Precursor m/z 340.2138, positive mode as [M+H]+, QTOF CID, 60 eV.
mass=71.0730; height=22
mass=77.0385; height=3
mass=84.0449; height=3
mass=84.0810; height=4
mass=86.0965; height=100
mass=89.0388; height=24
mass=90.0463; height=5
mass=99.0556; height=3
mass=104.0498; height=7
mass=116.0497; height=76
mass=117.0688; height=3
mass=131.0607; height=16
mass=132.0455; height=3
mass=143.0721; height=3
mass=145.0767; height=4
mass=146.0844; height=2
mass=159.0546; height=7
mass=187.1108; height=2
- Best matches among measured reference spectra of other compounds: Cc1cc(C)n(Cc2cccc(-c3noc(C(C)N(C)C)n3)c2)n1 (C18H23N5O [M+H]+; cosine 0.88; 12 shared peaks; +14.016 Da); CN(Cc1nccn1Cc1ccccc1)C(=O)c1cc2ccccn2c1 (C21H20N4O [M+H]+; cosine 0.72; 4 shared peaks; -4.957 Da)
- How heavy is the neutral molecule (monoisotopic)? 339.2059
- Formulas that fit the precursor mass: C19H25N5O (+1.8 ppm), C11H29N7O3S (+3.7 ppm), C15H31ClFN3O2 (-7.0 ppm); 22 CHNOPSFCl formulas within 10 ppm
- Molecular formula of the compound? C19H25N5O
- Annotate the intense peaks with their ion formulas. 159.0546 C9H7N2O+, 131.0607 C8H7N2+, 90.0463 C7H6+, 89.0388 C7H5+, 86.0965 C5H12N+, 84.0810 C5H10N+, 77.0385 C6H5+, 71.0730 C4H9N+
- Structure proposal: CCC(c1nc(-c2cccc(Cn3nc(C)cc3C)c2)no1)N(C)C
